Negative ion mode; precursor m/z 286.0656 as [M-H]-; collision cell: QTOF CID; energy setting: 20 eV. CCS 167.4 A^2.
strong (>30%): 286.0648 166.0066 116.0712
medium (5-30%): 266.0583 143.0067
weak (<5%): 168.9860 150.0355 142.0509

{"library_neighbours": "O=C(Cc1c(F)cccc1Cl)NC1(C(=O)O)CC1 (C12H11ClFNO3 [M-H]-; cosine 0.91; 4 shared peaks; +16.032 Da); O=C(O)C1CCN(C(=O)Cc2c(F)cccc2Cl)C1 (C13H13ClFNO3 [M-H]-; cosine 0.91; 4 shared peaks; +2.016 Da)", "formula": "C13H15ClFNO3", "precursor_ion": "C13H14ClFNO3-", "groups": "carboxylic acid, amide, benzene ring, aryl fluoride, aryl chloride", "name": "3-[2-(2-chloro-6-fluorophenyl)acetamido]-2,2-dimethylpropanoic acid", "smiles": "c1(F)cccc(Cl)c1CC(=O)NCC(C)(C)C(=O)O"}
